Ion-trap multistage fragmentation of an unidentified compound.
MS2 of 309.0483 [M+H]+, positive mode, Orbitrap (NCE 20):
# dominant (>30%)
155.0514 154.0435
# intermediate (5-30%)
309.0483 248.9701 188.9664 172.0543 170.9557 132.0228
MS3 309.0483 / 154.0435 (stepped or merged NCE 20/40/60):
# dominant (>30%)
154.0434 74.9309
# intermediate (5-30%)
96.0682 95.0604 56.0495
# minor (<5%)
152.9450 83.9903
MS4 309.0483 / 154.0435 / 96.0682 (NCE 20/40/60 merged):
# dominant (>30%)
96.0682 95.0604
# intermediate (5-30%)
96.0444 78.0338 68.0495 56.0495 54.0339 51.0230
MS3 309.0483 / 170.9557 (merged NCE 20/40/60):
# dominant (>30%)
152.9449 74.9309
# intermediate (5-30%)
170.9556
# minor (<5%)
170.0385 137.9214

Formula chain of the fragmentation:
C12H13N4O2S2+, minus C6H5NO2S gives C6H8N3S+
formula	C12H12N4O2S2
smiles	C=CCn1c(CSc2ccccc2[N+](=O)[O-])n[nH]c1=S
